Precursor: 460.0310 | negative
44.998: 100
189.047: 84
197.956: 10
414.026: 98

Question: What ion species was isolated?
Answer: [M+HCOO]-
Question: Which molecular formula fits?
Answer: C19H15BrFN3O2
Question: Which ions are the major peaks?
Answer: 414.026 C19H14BrFN3O2-; 197.956 C7H5BrNO-; 189.047 C10H6FN2O-
Question: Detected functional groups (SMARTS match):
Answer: amide; benzene ring; aryl fluoride; aryl bromide
Question: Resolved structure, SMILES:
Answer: O=C(NCCn1nc(-c2ccc(F)cc2)ccc1=O)c1cccc(Br)c1
Question: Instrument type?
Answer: Orbitrap ID-X
Question: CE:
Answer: NCE 15%
